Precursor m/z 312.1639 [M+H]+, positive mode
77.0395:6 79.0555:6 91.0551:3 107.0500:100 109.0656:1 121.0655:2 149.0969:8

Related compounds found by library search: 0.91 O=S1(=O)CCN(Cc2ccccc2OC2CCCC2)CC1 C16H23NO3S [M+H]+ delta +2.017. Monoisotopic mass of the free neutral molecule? 311.1555. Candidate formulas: C16H25NO3S (+3.6 ppm), C15H28Cl2FN (-5.3 ppm), C8H22ClN9O2 (-6.0 ppm), C9H22FN7O2S (+8.5 ppm); 22 CHNOPSFCl formulas within 10 ppm. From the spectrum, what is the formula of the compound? C16H25NO3S. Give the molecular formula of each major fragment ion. 149.0969 C10H13O+; 107.0500 C7H7O+; 79.0555 C6H7+; 77.0395 C6H5+. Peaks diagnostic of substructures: 91.0551 = benzyl/tropylium, 77.0395 = phenyl. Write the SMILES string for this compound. CCN(Cc1ccccc1OC(C)C)C1CCS(=O)(=O)C1. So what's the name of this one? 3-[ethyl({[2-(propan-2-yloxy)phenyl]methyl})amino]-1lambda6-thiolane-1,1-dione. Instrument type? Bruker timsTOF Pro 2. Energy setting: 40 eV.
